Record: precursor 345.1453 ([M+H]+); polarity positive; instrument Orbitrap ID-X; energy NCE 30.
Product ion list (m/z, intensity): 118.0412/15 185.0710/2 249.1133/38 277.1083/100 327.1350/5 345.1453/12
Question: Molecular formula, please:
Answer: C19H16N6O
Question: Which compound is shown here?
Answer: 4-[(1H-pyrazol-1-yl)methyl]-N-[3-(pyridin-4-yl)-1H-pyrazol-5-yl]benzamide
Question: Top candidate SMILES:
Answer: O=C(Nc1cc(-c2ccncc2)[nH]n1)c1ccc(Cn2cccn2)cc1
